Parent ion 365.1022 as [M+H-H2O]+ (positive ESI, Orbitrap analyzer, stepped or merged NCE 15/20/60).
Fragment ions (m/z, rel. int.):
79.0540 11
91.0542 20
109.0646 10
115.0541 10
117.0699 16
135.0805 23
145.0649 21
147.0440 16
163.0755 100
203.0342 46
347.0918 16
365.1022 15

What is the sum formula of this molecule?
C21H18O7
What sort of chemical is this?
Coumarins and derivatives / Furanocoumarins
Identify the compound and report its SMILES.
CC1=CC(CC2(C)OC2COc2c3occc3cc3ccc(=O)oc23)OC1=O
What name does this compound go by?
2',3'-Epoxyindicolactone
